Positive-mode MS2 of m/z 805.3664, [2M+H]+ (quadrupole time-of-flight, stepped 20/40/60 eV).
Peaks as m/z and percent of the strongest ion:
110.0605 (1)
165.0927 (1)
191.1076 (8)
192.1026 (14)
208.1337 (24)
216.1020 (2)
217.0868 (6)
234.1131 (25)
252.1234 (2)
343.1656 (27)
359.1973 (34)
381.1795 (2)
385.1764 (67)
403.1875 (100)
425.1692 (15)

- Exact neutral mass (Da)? 402.1791
- Which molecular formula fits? C21H26N2O6
- Write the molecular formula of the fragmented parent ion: C42H53N4O12+
- Label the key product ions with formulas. 403.1875 C21H27N2O6+; 385.1764 C21H25N2O5+; 359.1973 C20H27N2O4+
- Structure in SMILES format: c1(OC)cc2c(cc1OC)CCN(C(=O)CCc1c(C)noc1C)C2CC(=O)O
